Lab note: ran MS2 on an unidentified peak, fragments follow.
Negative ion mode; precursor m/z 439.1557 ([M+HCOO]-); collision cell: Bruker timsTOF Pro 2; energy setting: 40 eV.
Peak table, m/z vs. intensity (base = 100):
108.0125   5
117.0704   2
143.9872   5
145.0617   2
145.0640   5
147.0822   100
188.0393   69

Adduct [M+HCOO]- -> M = 439.1557 - 44.9982 = 394.1575 Da
Accurate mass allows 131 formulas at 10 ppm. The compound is C19H26N2O5S (+3.2 ppm, 8 rings plus double bonds).
Identify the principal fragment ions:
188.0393 C7H10NO3S-, loss of C13H17NO4
147.0822 C10H11O-, loss of C10H16N2O6S
145.0640 C10H9O-, loss of C10H18N2O6S
143.9872 C5H4O3S-, loss of C15H23N2O4
108.0125 C2H6NO2S-, loss of C18H21NO5
It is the C19H26N2O5S compound drawn as C(O)C(CNC(=O)c1cc(S(=O)(=O)N(C)C)c(C)o1)Cc1ccc(C)cc1.
